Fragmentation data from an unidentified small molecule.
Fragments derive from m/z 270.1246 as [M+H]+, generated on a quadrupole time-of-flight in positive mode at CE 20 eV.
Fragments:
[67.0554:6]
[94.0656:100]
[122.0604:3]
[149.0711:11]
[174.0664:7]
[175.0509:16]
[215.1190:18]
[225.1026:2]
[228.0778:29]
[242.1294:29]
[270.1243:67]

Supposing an [M+H]+ ion, M works out to 270.1246 - 1.0073 = 269.1173 Da.
10 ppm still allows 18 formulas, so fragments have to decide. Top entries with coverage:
C8H15N9S +0.8 ppm, 66%
C12H16FN3O3 -0.9 ppm, 73%
C15H15N3O2 +3.3 ppm, 97%
Most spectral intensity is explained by C15H15N3O2; it sits at +3.3 ppm with RDBE 10.
Explaining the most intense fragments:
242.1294 C14H16N3O+, loss of carbon monoxide (CO)
228.0778 C12H10N3O2+, loss of C3H6
215.1190 C13H15N2O+, loss of C2HNO
175.0509 C9H7N2O2+, loss of C6H9N
149.0711 C8H9N2O+, loss of C7H7NO
94.0656 C6H8N+, loss of C9H8N2O2
67.0554 C5H7+, loss of C10H9N3O2
Product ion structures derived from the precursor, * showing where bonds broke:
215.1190 *c1cccc(-c2noc(C3(*)CCCC3)n2)c1
175.0509 *c1nc(-c2cccc(OC)c2)no1
94.0656 *C1(C#N)CCCC1
67.0554 *C1(*)CCCC1
The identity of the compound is COc1cccc(-c2noc(C3(C#N)CCCC3)n2)c1, formula C15H15N3O2.
